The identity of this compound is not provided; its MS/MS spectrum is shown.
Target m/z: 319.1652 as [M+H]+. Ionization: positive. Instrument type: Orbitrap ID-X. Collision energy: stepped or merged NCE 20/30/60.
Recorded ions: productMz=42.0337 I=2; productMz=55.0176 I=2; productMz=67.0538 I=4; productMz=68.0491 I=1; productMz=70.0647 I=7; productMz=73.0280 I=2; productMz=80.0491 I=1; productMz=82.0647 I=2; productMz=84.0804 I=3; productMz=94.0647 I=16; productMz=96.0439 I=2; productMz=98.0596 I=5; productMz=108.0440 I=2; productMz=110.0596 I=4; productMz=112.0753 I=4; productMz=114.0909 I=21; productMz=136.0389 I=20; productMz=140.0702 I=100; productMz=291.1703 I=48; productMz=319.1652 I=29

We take [M+H]+, so the intact neutral weighs 319.1652 - 1.0073 = 318.1579 Da.
Note: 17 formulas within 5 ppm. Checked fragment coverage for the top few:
C17H22N2O4 -0.1 ppm, 100%
C10H22N8O2S -2.3 ppm, 100%
C14H23FN2O5 -3.7 ppm, 92%
Fragment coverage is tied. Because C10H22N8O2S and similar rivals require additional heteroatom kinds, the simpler C17H22N2O4 is chosen (-0.1 ppm; RDBE 8).
My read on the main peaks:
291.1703 C16H23N2O3+, loss of carbon monoxide (CO)
140.0702 C7H10NO2+, loss of C10H13NO2
136.0389 C7H6NO2+, loss of C10H17NO2
114.0909 C6H12NO+, loss of C11H11NO3
98.0596 C5H8NO+, loss of C12H15NO3
94.0647 C6H8N+, loss of C11H15NO4
70.0647 C4H8N+, loss of C13H15NO4; pyrrolinium (proline/pyrrolidine immonium)
Possible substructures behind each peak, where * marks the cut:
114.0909 *CC(*)N1CCOCC1
98.0596 *C(*)N1CCOCC1
Annotation: O=C1C(N2CCOCC2)CC(=O)N1c1ccccc1OCCC, C17H22N2O4
